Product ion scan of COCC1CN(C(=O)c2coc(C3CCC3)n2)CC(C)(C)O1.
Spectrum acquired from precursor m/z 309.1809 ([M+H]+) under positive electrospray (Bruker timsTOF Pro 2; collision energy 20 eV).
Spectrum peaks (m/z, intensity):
strong (>30%): 237.1240 [C12H17N2O3+] 309.1815 [C16H25N2O4+]
medium (5-30%): 142.1234 [C8H16NO+] 150.0559 [C8H8NO2+] 179.0823 [C9H11N2O2+] 205.0981 [C11H13N2O2+] 277.1557 [C15H21N2O3+] 291.1714 [C16H23N2O3+]
weak (<5%): 84.0819 [C5H10N+]
